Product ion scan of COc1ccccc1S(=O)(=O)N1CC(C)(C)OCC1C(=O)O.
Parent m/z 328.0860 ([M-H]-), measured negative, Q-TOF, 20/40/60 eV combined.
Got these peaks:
abundant [> 30 %]: 212.0392
less abundant [5–30 %]: 171.0122, 180.0128, 187.0069, 328.0857
low abundance [≤ 5 %]: 116.0499, 156.9963
